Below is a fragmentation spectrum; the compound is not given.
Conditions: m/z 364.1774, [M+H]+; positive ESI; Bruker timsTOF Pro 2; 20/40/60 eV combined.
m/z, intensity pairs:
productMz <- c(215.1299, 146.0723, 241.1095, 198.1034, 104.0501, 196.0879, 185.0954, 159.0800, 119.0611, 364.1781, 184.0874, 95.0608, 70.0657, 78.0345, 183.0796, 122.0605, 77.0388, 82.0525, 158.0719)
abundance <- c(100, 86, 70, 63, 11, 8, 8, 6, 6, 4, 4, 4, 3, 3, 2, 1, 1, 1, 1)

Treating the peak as [M+H]+ leaves a neutral of 364.1774 - 1.0073 = 363.1701 Da.
A 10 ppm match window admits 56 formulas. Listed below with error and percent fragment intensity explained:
C17H22FN5O3 -1.5 ppm, 100%
C20H21N5O2 +1.6 ppm, 100%
C15H22ClN9 +4.0 ppm, 100%
Fragment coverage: C20H21N5O2 equals C15H22ClN9. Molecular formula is C20H21N5O2 (+1.6 ppm, RDBE 13).
Fragment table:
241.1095 C13H13N4O+, loss of C7H9NO
215.1299 C12H15N4+, loss of C8H7NO2
198.1034 C12H12N3+, loss of C8H10N2O2
196.0879 C12H10N3+, loss of C8H12N2O2
184.0874 C11H10N3+, loss of C9H12N2O2
146.0723 C8H8N3+, loss of C12H14N2O2
119.0611 C7H7N2+, loss of C13H15N3O2
104.0501 C7H6N+, loss of C13H16N4O2
95.0608 C5H7N2+, loss of C15H15N3O2
Our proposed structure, COc1ccc(NC(=O)N2CCCC2c2nc(-c3ccccc3)n[nH]2)cc1, matches the formula C20H21N5O2.
